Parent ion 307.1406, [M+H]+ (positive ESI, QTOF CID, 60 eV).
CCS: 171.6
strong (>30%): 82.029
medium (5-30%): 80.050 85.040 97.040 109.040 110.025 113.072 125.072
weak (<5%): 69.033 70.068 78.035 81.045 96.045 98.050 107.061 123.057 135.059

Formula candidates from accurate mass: C14H18N4O4 (+1.7 ppm), C8H20F2N4O6 (-5.8 ppm), C13H22O8 (+6.1 ppm), C12H15FN8O (-6.4 ppm), C16H22ClF3 (-9.4 ppm); 28 CHNOPSFCl formulas within 10 ppm
Neutral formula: C14H18N4O4
Elemental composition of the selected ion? C14H19N4O4+
Top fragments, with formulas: 113.072 C5H9N2O+, 85.040 C3H5N2O+, 82.029 C4H4NO+
Precursor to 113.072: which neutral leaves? C9H10N2O3
What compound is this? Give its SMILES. CCn1cc(OC2COCC2NC(=O)c2conc2C)cn1
